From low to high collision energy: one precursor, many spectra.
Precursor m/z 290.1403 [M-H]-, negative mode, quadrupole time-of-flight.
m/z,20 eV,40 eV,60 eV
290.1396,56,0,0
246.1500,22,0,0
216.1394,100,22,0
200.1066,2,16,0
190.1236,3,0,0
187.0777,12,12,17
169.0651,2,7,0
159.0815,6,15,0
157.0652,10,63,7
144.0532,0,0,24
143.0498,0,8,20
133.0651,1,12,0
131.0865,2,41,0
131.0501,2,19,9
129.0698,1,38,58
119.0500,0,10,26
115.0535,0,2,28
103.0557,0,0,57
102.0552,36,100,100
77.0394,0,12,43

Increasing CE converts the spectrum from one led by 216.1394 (C14H18NO-) to one led by 102.0552 (C4H8NO2-).
{"formula": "C16H21NO4", "name": "2-[N-ethyl-1-(2-phenyloxan-3-yl)formamido]acetic acid", "smiles": "C1(c2ccccc2)OCCCC1C(=O)N(CC)CC(=O)O"}
